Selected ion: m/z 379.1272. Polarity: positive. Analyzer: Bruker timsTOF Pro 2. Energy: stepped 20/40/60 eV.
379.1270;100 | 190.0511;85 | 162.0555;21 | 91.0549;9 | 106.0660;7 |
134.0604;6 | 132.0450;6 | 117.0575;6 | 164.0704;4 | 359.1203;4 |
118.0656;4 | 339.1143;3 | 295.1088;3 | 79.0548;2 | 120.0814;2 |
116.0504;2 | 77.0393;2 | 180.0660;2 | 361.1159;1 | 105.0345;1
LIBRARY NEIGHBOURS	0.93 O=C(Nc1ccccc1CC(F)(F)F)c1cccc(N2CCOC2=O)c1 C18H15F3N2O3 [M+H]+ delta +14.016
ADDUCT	[M+H]+
CANDIDATE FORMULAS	C22H19FN2OS (-0.8 ppm), C19H17F3N2O3 (+2.1 ppm), C11H18F4N4O6 (+9.7 ppm); 140 CHNOPSFCl formulas within 10 ppm
FORMULA	C19H17F3N2O3
PRECURSOR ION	C19H18F3N2O3+
RDBE	11
GROUPS	amide, carbamate, benzene ring, trifluoromethyl
SMILES	O=C(Nc1ccccc1CCC(F)(F)F)c1cccc(N2CCOC2=O)c1
